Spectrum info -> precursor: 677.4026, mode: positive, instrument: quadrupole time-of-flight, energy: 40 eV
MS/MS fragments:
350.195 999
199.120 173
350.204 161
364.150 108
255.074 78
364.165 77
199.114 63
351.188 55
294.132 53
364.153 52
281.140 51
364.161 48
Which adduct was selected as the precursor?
[2M+Na]+
Exact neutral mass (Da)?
327.2059
Any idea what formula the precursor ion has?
C36H50N10NaO2+
Give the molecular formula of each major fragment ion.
350.195 C18H25N5NaO+, 294.132 C14H17N5NaO+, 281.140 C16H17N4O+, 199.120 C11H16N2Na+
What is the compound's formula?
C18H25N5O
Structural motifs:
aniline nitrogen; urea; benzene ring; piperidine; pyrazole
Canonical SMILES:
CCc1cc(NC(=O)N2CCCC(Nc3ccccc3)C2)n(C)n1
